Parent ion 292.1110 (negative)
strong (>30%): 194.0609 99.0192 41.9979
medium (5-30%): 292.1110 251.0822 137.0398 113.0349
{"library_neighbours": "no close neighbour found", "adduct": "[M-H]-", "neutral_mass": "293.1176", "formula": "C14H16FN3O3", "fragments": "113.0349 C4H5N2O2-, 41.9979 CNO-", "diagnostic_ions": "41.9979 = cyanate", "smiles": "Cc1nocc1NC(=O)NCC(C)(O)c1ccc(F)cc1", "instrument": "Orbitrap ID-X", "collision_energy": "20% (normalized)"}
